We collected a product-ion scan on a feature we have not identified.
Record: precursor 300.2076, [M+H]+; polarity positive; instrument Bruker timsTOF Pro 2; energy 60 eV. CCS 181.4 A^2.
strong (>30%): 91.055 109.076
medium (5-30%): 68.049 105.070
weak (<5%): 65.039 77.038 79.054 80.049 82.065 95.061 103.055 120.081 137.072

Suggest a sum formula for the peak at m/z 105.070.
C8H9+
Any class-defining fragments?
91.055 = benzyl/tropylium
Candidate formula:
C18H25N3O
Calculate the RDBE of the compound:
8
Identify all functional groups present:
amide, benzene ring, pyrazole
Annotation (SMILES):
Cc1nn(C)cc1CC(=O)N(C)C(c1ccccc1)C(C)C
